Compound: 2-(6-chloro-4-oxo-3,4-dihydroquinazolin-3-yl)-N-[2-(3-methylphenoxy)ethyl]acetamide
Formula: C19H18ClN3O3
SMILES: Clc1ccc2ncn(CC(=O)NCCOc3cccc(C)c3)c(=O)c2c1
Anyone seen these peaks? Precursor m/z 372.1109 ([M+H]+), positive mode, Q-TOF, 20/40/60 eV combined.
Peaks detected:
strong (>30%): 163.0060 [C8H4ClN2+] 193.0168 [C9H6ClN2O+] 221.0115 [C10H6ClN2O2+]
medium (5-30%): 181.0168 [C8H6ClN2O+] 372.1112 [C19H19ClN3O3+]
Collision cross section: 183.6
